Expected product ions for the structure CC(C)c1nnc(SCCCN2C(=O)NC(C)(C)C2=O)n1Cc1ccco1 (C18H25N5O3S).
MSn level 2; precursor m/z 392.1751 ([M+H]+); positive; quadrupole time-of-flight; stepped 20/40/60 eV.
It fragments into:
m/z (Th), Intensity (%), Annotation
81.0336, 100, C5H5O+
113.0714, 2, C5H9N2O+
141.1029, 6, C7H13N2O+
169.0980, 35, C8H13N2O2+
392.1758, 53, C18H26N5O3S+
